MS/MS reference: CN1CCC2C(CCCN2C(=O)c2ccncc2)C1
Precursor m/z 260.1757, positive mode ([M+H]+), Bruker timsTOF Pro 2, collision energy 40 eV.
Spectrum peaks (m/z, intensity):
78.035; 19
95.086; 23
96.082; 6
106.030; 100
110.097; 6
123.056; 10
217.134; 12
260.177; 28
Ion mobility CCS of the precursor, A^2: 159.1
